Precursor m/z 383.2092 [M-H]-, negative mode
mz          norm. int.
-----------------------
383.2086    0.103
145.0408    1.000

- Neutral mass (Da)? 384.2161
- Candidate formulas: C21H28N4O3 (+0.9 ppm), C18H29FN4O4 (-2.1 ppm), C16H29ClN8O (+3.1 ppm), C18H35ClF2N2S (-3.3 ppm); 57 CHNOPSFCl formulas within 10 ppm
- Elemental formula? C21H28N4O3
- Note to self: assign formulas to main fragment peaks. 145.0408 C8H5N2O-
- What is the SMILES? c1cccc2nc(C(=O)NC3CCN(CC4(O)CCCCC4)CC3)[nH]c(=O)c12
- MS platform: Bruker timsTOF Pro 2
- Which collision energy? 40 eV
- CCS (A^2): 207.5
